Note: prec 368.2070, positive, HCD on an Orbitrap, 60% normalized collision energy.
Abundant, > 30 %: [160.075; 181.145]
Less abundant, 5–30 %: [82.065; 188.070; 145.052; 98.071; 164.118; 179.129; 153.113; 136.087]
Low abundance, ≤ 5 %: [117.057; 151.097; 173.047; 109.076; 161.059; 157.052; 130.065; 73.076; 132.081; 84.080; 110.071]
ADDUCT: [M+H]+
CANDIDATE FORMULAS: C15H26ClN9 (-0.7 ppm), C17H31F2NO3S (+1.2 ppm), C17H29ClF3N3 (-1.3 ppm), C20H25N5O2 (-3.0 ppm); 19 CHNOPSFCl formulas within 5 ppm
FORMULA: C20H25N5O2
FRAGMENTS: 181.145 C9H17N4+; 160.075 C10H10NO+; 82.065 C5H8N+
SMILES: CCn1cnnc1C1CCN(C(=O)Cc2c[nH]c3ccc(OC)cc23)CC1
